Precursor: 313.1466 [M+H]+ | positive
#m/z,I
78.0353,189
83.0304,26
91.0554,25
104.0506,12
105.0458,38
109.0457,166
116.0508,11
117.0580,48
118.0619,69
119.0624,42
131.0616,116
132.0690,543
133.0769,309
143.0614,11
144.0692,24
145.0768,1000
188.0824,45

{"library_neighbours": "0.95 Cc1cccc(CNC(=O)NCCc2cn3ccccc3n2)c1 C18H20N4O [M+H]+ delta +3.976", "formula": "C17H17FN4O", "rdbe": "11", "smiles": "O=C(NCCc1cn2ccccc2n1)NCc1ccc(F)cc1", "instrument": "Bruker timsTOF Pro 2", "collision_energy": "60 eV", "ccs": "173.1"}
